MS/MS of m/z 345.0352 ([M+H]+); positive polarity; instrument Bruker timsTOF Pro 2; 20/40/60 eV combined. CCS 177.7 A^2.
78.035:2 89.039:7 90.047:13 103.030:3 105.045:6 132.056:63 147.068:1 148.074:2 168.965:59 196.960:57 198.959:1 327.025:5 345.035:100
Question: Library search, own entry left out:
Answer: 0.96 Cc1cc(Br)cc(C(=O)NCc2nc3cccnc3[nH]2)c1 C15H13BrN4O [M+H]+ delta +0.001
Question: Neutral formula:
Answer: C15H13BrN4O
Question: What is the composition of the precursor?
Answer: C15H14BrN4O+
Question: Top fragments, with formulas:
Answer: 327.025 C15H12BrN4+, 196.960 C8H6BrO+, 168.965 C7H6Br+, 132.056 C7H6N3+, 90.047 C7H6+, 89.039 C7H5+
Question: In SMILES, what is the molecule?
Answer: c12ncccc1nc(CNC(=O)c1cc(Br)ccc1C)[nH]2
